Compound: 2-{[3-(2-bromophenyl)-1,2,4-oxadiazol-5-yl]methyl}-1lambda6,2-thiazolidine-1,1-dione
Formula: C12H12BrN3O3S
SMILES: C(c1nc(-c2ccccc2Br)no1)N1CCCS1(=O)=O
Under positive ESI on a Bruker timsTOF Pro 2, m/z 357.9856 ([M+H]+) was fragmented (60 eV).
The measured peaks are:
ms2 = {68.0509: (10, "C4H6N+"), 70.0660: (35, "C4H8N+"), 90.0361: (3, "C3H8NS+"), 92.0453: 2, 102.0349: 5, 130.0689: 3, 134.0276: (100, "C4H8NO2S+"), 135.0264: 6, 158.0722: (5, "C9H8N3+"), 186.0681: 9}
Ion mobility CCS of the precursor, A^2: 165.3
